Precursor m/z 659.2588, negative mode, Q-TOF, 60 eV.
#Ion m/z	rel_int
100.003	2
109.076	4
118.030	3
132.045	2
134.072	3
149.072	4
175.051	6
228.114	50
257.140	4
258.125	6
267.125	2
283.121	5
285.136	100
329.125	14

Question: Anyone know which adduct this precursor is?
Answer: [2M-H]-
Question: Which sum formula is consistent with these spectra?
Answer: C16H18N4O4
Question: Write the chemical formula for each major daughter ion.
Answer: 285.136 C15H17N4O2-; 228.114 C13H14N3O-; 175.051 C9H7N2O2-
Question: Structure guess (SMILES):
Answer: Cc1c(C(=O)Nc2ccc(C(=O)NCC(=O)O)cc2)c(C)nn1C
Question: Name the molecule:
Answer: 2-{[4-(1,3,5-trimethyl-1H-pyrazole-4-amido)phenyl]formamido}acetic acid
